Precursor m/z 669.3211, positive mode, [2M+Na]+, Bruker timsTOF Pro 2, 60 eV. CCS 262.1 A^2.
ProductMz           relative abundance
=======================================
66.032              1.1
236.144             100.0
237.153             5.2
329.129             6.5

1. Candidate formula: C16H22FN3O3
2. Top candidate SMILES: CC(C(=O)NC(N)=O)N1CCCC(OCc2ccccc2F)C1
